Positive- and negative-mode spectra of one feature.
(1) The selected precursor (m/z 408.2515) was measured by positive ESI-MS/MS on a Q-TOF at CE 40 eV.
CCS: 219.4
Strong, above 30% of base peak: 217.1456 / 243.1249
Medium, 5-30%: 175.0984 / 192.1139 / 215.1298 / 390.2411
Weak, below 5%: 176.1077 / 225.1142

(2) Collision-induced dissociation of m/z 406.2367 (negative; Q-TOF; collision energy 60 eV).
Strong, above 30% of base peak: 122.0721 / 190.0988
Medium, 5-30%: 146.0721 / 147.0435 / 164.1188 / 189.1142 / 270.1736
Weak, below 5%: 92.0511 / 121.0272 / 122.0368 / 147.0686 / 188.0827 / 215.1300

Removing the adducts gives 407.2442 from 408.2515 as [M+H]+, 407.2440 from 406.2367 as [M-H]-.
- MolecularFormula: C22H29N7O
- Label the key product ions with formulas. from the [M+H]+ precursor, 390.2411 C22H28N7+; 243.1249 C13H15N4O+; 217.1456 C12H17N4+; 215.1298 C12H15N4+; 175.0984 C9H11N4+
- Assigned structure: Cc1cc(C)nc(-n2cc(C(=O)Nc3cc(C4CCCCC4)[nH]n3)c(C(C)C)n2)n1
